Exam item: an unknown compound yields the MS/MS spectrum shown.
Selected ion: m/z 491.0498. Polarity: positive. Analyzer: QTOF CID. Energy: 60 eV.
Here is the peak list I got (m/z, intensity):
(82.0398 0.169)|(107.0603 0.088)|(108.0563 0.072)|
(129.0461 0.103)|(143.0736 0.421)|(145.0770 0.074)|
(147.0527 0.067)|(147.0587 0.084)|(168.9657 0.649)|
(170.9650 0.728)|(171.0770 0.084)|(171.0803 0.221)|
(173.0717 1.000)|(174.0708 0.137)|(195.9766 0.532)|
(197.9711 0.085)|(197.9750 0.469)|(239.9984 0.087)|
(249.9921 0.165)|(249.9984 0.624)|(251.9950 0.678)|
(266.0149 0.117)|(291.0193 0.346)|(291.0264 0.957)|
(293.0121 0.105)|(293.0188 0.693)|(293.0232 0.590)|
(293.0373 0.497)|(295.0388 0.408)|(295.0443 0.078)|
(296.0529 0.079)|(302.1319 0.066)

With [M+H]+ as the ion type, we get M = 491.0498 - 1.0073 = 490.0425.
Allowing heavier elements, C19H19BrN6O3S fits at +0.5 ppm (RDBE 13).
Consistent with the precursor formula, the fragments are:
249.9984 C10H9BrN3+, loss of C9H11N3O3S
173.0717 C10H9N2O+, loss of C9H11BrN4O2S
168.9657 C7H6Br+, loss of C12H14N6O3S
145.0770 C9H9N2+, loss of C10H11BrN4O3S
129.0461 C8H5N2+, loss of C11H15BrN4O3S
107.0603 C6H7N2+, loss of C13H13BrN4O3S
82.0398 C3H4N3+, loss of C16H16BrN3O3S
Explained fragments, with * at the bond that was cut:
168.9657 *Cc1cccc(Br)c1
Identified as NS(=O)(=O)c1ccc(NC(=O)N2CCn3c(Cc4cccc(Br)c4)nnc3C2)cc1 (molecular formula C19H19BrN6O3S).
